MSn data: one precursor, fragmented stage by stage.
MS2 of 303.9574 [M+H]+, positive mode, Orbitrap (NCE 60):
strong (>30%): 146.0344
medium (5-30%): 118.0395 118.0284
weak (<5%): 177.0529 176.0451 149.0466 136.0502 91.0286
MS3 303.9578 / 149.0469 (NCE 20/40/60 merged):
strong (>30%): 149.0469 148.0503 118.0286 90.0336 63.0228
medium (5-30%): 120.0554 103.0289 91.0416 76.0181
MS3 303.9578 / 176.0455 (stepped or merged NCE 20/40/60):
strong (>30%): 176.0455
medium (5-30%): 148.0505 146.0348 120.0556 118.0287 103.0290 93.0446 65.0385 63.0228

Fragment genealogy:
C8H7IN3O2+, minus HI gives C8H6N3O2+
FORMULA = C8H6IN3O2
SMILES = COC(=O)c1cnc2n[nH]c(I)c2c1
NAME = METHYL 3-IODO-1H-PYRAZOLO[3,4-B]PYRIDINE-5-CARBOXYLATE
